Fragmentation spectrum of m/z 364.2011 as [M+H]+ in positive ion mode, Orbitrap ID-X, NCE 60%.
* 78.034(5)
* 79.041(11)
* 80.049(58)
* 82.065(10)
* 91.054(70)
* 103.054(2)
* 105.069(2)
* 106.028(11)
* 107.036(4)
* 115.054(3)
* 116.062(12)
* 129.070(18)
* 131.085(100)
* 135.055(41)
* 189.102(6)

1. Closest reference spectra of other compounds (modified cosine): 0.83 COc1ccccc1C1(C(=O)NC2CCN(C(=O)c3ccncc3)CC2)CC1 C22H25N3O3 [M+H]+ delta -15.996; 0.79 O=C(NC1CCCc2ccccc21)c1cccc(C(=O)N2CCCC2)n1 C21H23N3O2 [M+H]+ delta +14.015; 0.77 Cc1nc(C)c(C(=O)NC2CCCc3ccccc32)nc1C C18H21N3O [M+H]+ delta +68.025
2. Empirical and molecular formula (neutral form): C22H25N3O2
3. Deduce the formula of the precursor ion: C22H26N3O2+
4. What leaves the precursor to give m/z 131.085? C12H15N3O2
5. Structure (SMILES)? C1CC(NC(=O)C2(c3ccccc3C)CC2)CCN1C(=O)c1ccncc1
